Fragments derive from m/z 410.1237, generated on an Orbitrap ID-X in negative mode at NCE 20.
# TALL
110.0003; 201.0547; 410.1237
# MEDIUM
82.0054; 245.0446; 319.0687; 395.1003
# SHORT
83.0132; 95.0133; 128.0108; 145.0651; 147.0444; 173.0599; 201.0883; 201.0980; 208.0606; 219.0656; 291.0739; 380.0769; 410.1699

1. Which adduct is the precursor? [M-H]-
2. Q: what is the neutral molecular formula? C22H21NO7
3. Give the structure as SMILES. COc1cc(NC(=O)c2cc(=O)c(OCc3ccccc3)co2)cc(OC)c1OC
